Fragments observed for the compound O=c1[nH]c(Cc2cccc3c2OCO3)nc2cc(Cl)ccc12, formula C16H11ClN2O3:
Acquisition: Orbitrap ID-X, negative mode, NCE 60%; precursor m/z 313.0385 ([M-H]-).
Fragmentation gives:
```
41.9981 34
65.9981 13
131.0373 31
132.0451 100
133.0290 10
151.0065 21
160.0397 20
179.0006 10
192.0092 20
231.0555 14
247.0510 21
255.0329 18
267.0326 78
282.0198 24
283.0277 26
295.0272 14
```
